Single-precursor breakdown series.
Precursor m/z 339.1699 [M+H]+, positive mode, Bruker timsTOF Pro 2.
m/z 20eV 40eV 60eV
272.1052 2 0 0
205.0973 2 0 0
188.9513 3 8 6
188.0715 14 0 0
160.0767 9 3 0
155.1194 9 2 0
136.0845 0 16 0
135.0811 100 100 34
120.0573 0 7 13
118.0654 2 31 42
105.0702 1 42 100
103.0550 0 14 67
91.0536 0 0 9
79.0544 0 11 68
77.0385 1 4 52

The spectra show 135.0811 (C9H11O+) as the strongest signal at low energy, with 105.0702 (C8H9+) taking its place at high energy.
1. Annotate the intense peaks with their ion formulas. 188.0715 C11H10NO2+; 135.0811 C9H11O+; 120.0573 C8H8O+; 118.0654 C8H8N+; 105.0702 C8H9+; 103.0550 C8H7+; 79.0544 C6H7+; 77.0385 C6H5+
2. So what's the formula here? C20H22N2O3
3. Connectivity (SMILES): COc1ccccc1C(C)NC(=O)C1Cc2ccccc2N1C(C)=O
